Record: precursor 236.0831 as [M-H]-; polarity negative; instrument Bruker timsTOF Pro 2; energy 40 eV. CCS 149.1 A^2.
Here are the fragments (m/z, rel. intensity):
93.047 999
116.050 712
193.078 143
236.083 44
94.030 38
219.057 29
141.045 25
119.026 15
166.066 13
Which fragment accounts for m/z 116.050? C8H6N-. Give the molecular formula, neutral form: C14H11N3O. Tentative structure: O=C(Nc1ccncc1)c1cccc2cc[nH]c12.
